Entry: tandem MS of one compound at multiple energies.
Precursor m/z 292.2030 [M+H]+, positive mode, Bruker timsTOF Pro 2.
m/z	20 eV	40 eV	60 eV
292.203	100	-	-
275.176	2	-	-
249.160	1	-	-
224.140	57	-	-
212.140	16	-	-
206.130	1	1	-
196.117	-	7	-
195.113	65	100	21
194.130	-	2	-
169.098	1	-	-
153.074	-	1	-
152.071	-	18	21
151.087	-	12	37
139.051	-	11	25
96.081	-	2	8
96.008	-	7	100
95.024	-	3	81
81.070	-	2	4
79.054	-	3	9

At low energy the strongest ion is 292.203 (C16H26N3O2+), but at high energy 96.008 (C4H2NO2+) outgrows it.
Question: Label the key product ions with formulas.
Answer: 224.140 C11H18N3O2+; 212.140 C10H18N3O2+; 195.113 C10H15N2O2+; 152.071 C8H10NO2+; 151.087 C8H11N2O+; 139.051 C6H7N2O2+; 96.008 C4H2NO2+; 95.024 C4H3N2O+
Question: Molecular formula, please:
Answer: C16H25N3O2
Question: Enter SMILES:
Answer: C(=O)(c1coc(C(C)(C)C)n1)N1CCNCCC12CCC2
